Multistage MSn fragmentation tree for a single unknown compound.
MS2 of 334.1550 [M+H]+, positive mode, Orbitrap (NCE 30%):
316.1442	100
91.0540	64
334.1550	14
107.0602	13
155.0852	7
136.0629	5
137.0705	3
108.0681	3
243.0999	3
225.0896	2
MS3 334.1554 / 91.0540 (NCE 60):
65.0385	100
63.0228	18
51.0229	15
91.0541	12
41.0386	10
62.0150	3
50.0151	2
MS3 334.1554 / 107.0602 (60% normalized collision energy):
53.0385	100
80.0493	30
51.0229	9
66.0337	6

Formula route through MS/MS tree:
C20H20N3O2+, minus C13H13N3O2 gives C7H7+
C20H20N3O2+, minus C14H13NO2 gives C6H7N2+
What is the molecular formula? C20H19N3O2. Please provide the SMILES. Cc1ncnc(C(=O)Nc2ccc(OCc3ccccc3)cc2)c1C.
